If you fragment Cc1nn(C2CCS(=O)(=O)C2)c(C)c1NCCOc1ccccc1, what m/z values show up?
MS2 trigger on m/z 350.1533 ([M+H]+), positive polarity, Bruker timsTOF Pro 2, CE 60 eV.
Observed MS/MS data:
124.087 [1000] / 119.017 [989] / 95.061 [902] / 110.071 [405] / 138.103 [337] / 137.096 [329] / 121.077 [263] / 111.079 [243] / 96.068 [220] / 77.039 [176] / 80.050 [166] / 122.072 [158]
Ion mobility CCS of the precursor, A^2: 185.4
